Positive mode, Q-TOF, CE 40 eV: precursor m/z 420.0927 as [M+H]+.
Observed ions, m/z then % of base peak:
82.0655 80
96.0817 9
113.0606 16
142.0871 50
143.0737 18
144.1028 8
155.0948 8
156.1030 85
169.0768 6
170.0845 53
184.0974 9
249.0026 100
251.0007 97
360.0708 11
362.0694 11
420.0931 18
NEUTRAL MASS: 419.0845
PRECURSOR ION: C19H23BrN3O3+
FRAGMENTS: 249.0026 C11H10BrN2+, 156.1030 C8H14NO2+, 82.0655 C5H8N+
FORMULA: C19H22BrN3O3
RDBE: 10
GROUPS: ester, amide, methoxy, benzene ring, piperidine, pyrazole, aryl bromide
SMILES: COC(=O)C1CCN(C(=O)Cn2cc(Br)c(-c3ccc(C)cc3)n2)CC1
NAME: methyl 1-{2-[4-bromo-3-(4-methylphenyl)-1H-pyrazol-1-yl]acetyl}piperidine-4-carboxylate
